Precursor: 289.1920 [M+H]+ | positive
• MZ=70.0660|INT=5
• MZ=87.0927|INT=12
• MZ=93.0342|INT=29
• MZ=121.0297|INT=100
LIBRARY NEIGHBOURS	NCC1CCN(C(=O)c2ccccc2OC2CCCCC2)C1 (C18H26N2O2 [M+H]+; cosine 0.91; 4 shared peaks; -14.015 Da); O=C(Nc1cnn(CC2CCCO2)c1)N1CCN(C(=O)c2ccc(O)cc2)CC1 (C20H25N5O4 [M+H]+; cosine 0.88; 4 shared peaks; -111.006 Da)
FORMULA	C17H24N2O2
DIAGNOSTIC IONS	70.0660 = pyrrolinium (proline/pyrrolidine immonium)
RDBE	7
SMILES	NC1CCN(C(=O)c2ccccc2OC2CCCCC2)C1
INSTRUMENT	Bruker timsTOF Pro 2
COLLISION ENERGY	60 eV
